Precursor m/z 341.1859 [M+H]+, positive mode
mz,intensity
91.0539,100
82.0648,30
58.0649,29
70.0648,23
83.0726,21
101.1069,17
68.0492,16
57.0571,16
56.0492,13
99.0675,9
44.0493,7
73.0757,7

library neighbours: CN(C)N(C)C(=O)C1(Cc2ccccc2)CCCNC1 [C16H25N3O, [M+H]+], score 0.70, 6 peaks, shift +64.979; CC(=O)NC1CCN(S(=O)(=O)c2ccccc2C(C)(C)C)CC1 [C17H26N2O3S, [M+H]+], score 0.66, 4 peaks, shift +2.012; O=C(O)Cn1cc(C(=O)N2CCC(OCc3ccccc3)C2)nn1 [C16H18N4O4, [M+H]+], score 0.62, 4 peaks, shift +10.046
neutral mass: 340.1787
candidate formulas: C20H24N2O3 (-0.2 ppm), C12H28N4O5S (+1.7 ppm), C15H27F3N2OS (-2.9 ppm), C17H31ClF2S (-4.9 ppm); 20 CHNOPSFCl formulas within 5 ppm
formula: C20H24N2O3
fragments: 91.0539 C7H7+, 83.0726 C5H9N+, 82.0648 C5H8N+, 70.0648 C4H8N+, 58.0649 C3H8N+
rdbe: 10
smiles: O=C(COc1ccc(OCc2ccccc2)cc1)N1CCCNCC1
instrument: Orbitrap ID-X
collision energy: 60% (normalized)
